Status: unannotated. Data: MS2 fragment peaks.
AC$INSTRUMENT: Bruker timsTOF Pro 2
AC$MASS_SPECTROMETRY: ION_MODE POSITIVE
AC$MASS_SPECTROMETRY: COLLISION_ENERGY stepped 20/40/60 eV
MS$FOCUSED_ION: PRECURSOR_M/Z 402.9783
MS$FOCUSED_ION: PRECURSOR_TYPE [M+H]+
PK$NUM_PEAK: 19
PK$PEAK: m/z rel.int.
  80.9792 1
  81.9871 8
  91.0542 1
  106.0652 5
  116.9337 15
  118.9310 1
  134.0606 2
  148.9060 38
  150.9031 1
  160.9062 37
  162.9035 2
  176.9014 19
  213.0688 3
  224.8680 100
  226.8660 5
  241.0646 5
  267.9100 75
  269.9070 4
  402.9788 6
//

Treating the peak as [M+H]+ leaves a neutral of 402.9783 - 1.0073 = 401.9710 Da.
Allowing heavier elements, C14H15BrN2O3S2 fits at +0.7 ppm (RDBE 8).
MS2 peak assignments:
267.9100 C6H7BrNO2S2+, loss of C8H9NO
241.0646 C10H13N2O3S+, loss of C4H3BrS
224.8680 C4H2BrO2S2+, loss of C10H14N2O
160.9062 C4H2BrS+, loss of C10H14N2O3S
106.0652 C7H8N+, loss of C7H8BrNO3S2
81.9871 C4H2S+, loss of C10H14BrN2O3S
Bond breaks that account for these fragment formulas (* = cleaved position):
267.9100 *CN(C)S(=O)(=O)c1ccc(Br)s1
241.0646 *S(=O)(=O)N(C)CC(=O)Nc1ccccc1C
224.8680 *S(=O)(=O)c1ccc(Br)s1
160.9062 *c1ccc(Br)s1
On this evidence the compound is 2-(N-methyl-5-bromothiophene-2-sulfonamido)-N-(2-methylphenyl)acetamide (C14H15BrN2O3S2), SMILES Cc1ccccc1NC(=O)CN(C)S(=O)(=O)c1ccc(Br)s1.
